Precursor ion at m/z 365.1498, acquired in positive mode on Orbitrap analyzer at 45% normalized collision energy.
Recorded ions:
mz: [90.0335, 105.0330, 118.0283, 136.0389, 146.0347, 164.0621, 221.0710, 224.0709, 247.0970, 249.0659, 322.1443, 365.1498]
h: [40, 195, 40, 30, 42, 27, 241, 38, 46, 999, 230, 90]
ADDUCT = [M+H]+
FORMULA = C21H20N2O4
SMILES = C(=O)(OCC(=O)C(C)(C)C)c1cccc(-c2nnc(-c3ccccc3)o2)c1
